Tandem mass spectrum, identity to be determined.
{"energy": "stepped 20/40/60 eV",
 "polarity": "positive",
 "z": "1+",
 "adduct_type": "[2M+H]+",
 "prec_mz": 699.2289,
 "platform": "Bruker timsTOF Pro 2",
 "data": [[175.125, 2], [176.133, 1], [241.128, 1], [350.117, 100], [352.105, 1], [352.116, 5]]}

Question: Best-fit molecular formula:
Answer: C16H19N3O4S
Question: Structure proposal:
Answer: NS(=O)(=O)c1cc(C(=O)N2CCCCCC2c2ccncc2)co1
Question: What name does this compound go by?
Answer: 4-[2-(pyridin-4-yl)azepane-1-carbonyl]furan-2-sulfonamide
